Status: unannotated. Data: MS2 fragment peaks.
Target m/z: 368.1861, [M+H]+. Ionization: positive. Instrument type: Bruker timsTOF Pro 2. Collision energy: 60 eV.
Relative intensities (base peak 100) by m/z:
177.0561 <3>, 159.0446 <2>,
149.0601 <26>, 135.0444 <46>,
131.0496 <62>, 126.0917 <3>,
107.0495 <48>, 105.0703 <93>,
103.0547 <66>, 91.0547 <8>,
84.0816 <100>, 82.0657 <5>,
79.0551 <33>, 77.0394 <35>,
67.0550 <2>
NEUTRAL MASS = 367.1784
PRECURSOR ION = C22H26NO4+
FORMULA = C22H25NO4
SMILES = Cc1ccc(OC2CCN(C(=O)CCc3ccc(C(=O)O)cc3)CC2)cc1
